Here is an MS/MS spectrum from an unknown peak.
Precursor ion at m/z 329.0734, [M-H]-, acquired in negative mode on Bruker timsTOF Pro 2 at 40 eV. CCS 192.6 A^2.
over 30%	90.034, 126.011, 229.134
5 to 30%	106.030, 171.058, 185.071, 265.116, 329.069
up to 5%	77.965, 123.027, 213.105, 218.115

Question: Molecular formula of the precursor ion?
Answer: C14H18ClN2O3S-
Question: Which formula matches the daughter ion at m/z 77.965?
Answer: NO2S-
Question: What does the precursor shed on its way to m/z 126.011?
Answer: C8H13NO3S
Question: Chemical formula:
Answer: C14H19ClN2O3S
Question: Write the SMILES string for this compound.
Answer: CC(C)C1(CNC(=O)c2ccc(S(N)(=O)=O)cc2Cl)CC1
